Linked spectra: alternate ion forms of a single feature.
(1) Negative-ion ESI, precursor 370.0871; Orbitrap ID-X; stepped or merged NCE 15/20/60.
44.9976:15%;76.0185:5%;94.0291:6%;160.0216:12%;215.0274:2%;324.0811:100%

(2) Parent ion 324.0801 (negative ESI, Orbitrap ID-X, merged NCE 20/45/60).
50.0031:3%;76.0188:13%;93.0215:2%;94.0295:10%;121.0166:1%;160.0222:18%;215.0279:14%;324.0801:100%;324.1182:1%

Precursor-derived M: 325.0889 from 370.0871 as [M+HCOO]-; 325.0874 from 324.0801 as [M-H]-.
1. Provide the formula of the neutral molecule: C17H15N3O2S
2. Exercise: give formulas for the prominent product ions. from the [M+HCOO]- precursor, 324.0811 C17H14N3O2S-
3. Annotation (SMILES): COc1ccc(C(=O)NCc2ccnc(-c3cccs3)c2)cn1
